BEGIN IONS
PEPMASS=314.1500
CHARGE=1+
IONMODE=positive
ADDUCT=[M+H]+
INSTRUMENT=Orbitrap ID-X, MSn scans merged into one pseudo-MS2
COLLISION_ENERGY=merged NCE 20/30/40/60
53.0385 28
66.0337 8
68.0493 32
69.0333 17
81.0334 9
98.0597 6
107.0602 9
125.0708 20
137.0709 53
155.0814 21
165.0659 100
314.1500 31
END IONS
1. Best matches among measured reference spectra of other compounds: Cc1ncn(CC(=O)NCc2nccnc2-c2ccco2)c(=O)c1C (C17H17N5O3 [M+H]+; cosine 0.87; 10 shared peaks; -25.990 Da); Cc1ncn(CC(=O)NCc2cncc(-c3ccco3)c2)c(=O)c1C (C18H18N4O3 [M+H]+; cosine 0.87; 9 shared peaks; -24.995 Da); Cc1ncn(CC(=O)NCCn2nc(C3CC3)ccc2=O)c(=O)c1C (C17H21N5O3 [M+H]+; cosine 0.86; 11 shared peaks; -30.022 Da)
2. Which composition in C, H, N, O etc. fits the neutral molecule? C17H19N3O3
3. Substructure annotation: amide, benzene ring, pyrimidine
4. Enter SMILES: c1ccc2c(c1)OCC2CNC(=O)Cn1cnc(C)c(C)c1=O
